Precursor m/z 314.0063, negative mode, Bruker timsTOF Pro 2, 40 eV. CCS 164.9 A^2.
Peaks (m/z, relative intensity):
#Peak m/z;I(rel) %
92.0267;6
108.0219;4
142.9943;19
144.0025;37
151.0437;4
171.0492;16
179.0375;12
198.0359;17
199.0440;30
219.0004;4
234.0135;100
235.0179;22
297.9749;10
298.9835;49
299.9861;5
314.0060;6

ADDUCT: [M-H]-
FORMULA: C13H11ClFNO3S
SMILES: COc1cccc(S(=O)(=O)Nc2ccc(F)c(Cl)c2)c1
